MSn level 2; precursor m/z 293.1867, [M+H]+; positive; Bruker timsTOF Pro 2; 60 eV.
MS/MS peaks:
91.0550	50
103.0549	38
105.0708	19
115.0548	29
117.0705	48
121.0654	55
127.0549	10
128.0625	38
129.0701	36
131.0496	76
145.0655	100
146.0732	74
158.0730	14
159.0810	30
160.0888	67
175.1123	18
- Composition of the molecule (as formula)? C16H24N2O3
- Can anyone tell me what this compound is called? 3-(1-hydroxypropan-2-yl)-1-[(6-methoxy-1,2,3,4-tetrahydronaphthalen-1-yl)methyl]urea
- Identify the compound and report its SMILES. COc1ccc2c(c1)CCCC2CNC(=O)NC(C)CO
